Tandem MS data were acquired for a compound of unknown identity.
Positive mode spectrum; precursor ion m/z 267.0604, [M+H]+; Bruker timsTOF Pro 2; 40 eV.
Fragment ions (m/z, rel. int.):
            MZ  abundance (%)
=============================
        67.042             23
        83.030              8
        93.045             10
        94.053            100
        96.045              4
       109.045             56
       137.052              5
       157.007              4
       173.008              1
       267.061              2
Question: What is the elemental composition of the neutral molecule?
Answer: C12H11FN2O2S
Question: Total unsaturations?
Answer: 8
Question: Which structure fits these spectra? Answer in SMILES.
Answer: c1c(S(=O)(=O)Nc2ccncc2)ccc(F)c1C
